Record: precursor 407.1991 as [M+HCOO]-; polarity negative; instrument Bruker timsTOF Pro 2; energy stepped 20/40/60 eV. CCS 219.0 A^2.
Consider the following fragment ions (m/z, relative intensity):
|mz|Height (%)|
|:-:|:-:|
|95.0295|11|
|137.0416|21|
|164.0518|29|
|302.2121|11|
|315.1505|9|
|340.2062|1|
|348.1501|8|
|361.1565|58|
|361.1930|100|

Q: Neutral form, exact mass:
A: 362.2006
Q: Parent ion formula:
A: C21H28FN2O5-
Q: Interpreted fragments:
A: 361.1930 C20H26FN2O3-, 95.0295 C6H4F-
Q: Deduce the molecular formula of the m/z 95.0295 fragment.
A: C6H4F-
Q: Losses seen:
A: CH2O2 (formic acid from the adduct) to 361.1930
Q: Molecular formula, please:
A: C20H27FN2O3
Q: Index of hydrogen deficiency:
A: 8
Q: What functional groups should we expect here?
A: urea, benzene ring, aryl fluoride
Q: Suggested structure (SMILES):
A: CCOC1CC(NC(=O)NC2CC(c3cccc(F)c3)C2)C12CCCO2
Q: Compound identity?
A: 3-{3-ethoxy-5-oxaspiro[3.4]octan-1-yl}-1-[(1r,3r)-3-(3-fluorophenyl)cyclobutyl]urea
